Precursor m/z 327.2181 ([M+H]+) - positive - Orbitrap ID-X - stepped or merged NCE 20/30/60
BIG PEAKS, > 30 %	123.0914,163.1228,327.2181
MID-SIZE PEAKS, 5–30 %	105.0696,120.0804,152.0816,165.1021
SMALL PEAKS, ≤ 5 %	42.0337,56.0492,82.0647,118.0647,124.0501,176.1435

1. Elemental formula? C19H26N4O
2. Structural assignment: Cc1n[nH]c(C)c1C(C)CC(=O)N1CCN(c2ccccc2)CC1
